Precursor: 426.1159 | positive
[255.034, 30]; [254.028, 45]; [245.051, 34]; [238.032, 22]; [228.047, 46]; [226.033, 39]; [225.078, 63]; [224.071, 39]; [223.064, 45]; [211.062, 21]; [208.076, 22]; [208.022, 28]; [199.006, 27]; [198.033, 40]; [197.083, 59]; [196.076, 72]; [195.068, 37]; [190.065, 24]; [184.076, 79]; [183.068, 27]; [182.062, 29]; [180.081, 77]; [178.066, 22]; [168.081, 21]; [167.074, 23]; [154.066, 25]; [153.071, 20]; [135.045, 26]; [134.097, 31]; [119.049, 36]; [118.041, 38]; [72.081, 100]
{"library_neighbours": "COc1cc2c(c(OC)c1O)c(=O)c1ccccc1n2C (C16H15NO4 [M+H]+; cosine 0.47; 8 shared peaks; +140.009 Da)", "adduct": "[M+H]+", "neutral_mass": "425.1079", "formula": "C18H23N3O5S2", "smiles": "CCN(CC)S(=O)(=O)c1cc(C(=O)Nc2cccc(S(N)(=O)=O)c2)ccc1C", "name": "3-(diethylsulfamoyl)-4-methyl-N-(3-sulfamoylphenyl)benzamide", "instrument": "Bruker timsTOF Pro 2", "collision_energy": "60 eV", "ccs": "185.7"}
